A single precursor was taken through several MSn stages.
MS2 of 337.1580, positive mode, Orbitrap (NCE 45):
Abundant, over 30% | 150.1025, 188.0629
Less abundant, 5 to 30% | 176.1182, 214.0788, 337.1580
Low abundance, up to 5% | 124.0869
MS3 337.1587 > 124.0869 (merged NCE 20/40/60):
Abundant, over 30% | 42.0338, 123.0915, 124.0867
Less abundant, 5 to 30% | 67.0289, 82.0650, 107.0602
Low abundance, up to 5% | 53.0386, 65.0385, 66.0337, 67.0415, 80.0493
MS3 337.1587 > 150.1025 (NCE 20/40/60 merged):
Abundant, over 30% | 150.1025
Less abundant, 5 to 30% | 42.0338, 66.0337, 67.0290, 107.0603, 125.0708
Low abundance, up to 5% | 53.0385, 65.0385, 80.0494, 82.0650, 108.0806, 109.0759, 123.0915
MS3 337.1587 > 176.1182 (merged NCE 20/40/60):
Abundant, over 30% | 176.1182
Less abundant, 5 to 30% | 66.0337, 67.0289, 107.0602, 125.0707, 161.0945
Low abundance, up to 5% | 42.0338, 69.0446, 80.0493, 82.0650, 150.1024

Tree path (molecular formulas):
C15H19F2N6O+ -(C9H9F2N3O)-> C6H10N3+
C15H19F2N6O+ -(C7H7F2N3O)-> C8H12N3+
C15H19F2N6O+ -(C5H5F2N3O)-> C10H14N3+
Which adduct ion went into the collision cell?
[M+H]+
Composition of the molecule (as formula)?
C15H18F2N6O
Canonical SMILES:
Cc1cc(C)nc(N2CCN(c3nc(C(F)F)cc(=O)[nH]3)CC2)n1
